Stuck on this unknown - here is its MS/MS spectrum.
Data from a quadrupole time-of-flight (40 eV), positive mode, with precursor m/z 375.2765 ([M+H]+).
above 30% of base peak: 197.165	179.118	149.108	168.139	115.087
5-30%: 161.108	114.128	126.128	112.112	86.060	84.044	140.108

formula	C21H34N4O2
smiles	C1CCCC(N(C)CCC(=O)N2CCc3c(ncn3C)C23CCOCC3)C1
